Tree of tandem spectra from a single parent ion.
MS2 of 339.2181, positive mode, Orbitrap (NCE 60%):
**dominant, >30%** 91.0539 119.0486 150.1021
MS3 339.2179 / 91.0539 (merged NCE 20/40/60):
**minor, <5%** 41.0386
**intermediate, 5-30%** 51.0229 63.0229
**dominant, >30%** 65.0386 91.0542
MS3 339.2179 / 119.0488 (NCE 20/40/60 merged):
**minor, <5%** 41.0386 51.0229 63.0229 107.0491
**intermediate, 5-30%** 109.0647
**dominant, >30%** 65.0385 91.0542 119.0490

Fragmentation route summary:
C20H27N4O+, minus C13H20N4O gives C7H7+
C20H27N4O+, minus C12H20N4 gives C8H7O+
Question: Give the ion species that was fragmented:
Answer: [M+H]+
Question: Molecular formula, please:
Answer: C20H26N4O
Question: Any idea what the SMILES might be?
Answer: Cc1ccccc1C(=O)NC1CCN(c2ccnc(C(C)C)n2)CC1
